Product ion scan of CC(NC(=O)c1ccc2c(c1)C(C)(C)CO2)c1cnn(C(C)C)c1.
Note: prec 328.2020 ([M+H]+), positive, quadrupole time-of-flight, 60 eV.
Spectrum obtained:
95.0612:999 "C5H7N2+" / 175.0761:401 "C11H11O2+" / 107.0498:174 "C7H7O+" / 68.0503:106 / 133.0289:87 "C8H5O2+" / 91.0550:65 "C7H7+" / 132.0572:56 / 77.0394:54 "C6H5+"
